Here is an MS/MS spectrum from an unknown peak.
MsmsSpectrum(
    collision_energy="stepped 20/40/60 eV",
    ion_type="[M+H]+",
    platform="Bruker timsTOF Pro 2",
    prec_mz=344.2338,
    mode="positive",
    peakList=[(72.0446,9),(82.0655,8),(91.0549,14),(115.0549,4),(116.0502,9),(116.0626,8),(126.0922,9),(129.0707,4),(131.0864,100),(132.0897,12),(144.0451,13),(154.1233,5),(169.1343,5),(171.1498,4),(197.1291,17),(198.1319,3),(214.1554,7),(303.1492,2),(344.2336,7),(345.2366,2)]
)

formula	C20H29N3O2
name	N-[(2,3-dihydro-1H-inden-5-yl)methyl]-4-[(dimethylcarbamoyl)methyl]piperidine-1-carboxamide
smiles	CN(C)C(=O)CC1CCN(C(=O)NCc2ccc3c(c2)CCC3)CC1
